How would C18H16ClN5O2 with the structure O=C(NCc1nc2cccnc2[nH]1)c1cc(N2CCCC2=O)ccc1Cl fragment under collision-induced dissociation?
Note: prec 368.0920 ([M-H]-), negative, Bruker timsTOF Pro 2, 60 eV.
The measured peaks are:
m/z (Th)  height (%)
91.030  3
118.042  100
143.037  9
145.052  4
173.048  12
Ion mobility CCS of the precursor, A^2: 182.2
